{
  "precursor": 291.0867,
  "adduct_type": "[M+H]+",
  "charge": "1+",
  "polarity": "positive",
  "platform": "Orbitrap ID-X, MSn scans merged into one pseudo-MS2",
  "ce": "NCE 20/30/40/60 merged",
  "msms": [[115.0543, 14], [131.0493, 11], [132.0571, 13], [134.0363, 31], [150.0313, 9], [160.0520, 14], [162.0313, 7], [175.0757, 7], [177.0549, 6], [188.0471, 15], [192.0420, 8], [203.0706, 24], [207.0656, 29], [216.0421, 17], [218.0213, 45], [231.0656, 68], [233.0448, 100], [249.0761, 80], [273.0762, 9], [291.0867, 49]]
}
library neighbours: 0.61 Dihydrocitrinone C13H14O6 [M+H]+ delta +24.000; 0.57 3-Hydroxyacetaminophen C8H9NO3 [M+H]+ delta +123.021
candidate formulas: C6H16F2N6OS2 (-0.3 ppm), C11H11ClN8 (-0.3 ppm), C15H14O6 (+1.3 ppm), C9H7FN10O (+2.0 ppm); 24 CHNOPSFCl formulas within 5 ppm
formula: C15H14O6
fragments: 249.0761 C13H13O5+, 233.0448 C12H9O5+, 231.0656 C13H11O4+
class: Naphthopyranones
smiles: COc1cc(O)cc2cc3c(c(O)c12)C(=O)CC(C)(O)O3
name: O8-Demethylfonsecin B
reported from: Aspergillus carbonarius, Aspergillus tubingensis and 2 more
